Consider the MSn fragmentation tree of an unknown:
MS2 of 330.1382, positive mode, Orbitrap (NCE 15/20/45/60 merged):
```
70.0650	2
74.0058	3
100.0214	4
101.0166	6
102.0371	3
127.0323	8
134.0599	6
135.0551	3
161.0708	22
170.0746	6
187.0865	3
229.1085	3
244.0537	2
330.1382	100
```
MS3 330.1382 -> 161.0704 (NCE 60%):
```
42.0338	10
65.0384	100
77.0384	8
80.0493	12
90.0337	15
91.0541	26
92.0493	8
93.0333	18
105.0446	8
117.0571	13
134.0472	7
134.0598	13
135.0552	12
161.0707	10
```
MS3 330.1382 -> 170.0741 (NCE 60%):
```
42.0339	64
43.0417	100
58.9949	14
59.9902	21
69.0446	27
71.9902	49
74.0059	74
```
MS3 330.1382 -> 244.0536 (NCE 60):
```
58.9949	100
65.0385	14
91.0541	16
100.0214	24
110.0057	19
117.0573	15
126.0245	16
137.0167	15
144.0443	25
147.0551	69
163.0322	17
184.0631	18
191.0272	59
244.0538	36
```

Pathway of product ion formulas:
C16H20N5OS+ -(C7H11N3S)-> C9H9N2O+
C16H20N5OS+ -(C9H8N2O)-> C7H12N3S+
Q: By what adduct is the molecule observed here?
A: [M+H]+
Q: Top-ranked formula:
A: C16H19N5OS
Q: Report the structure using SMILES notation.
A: CC(C)c1nsc(N2CCN(c3nc4ccccc4o3)CC2)n1
